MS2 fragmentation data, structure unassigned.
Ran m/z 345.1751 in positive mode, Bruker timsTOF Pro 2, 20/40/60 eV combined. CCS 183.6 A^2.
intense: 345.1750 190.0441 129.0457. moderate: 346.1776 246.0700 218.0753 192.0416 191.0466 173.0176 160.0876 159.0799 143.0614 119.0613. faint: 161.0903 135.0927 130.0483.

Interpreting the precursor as [M+H]+ gives M = 345.1751 - 1.0073, i.e. 344.1678 Da.
50 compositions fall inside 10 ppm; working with C18H24N4OS (+2.2 ppm; RDBE 9).
Observed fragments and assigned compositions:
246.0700 C12H12N3OS+, loss of C6H13N
218.0753 C11H12N3S+, loss of C7H13NO
190.0441 C9H8N3S+, loss of C9H17NO
160.0876 C9H10N3+, loss of C9H15NOS
129.0457 C8H5N2+, loss of C10H20N2OS
Final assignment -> 2-{[(4-aminoquinazolin-2-yl)methyl]sulfanyl}-1-(4-methylpiperidin-1-yl)propan-1-one, C18H24N4OS, CC1CCN(C(=O)C(C)SCc2nc(N)c3ccccc3n2)CC1
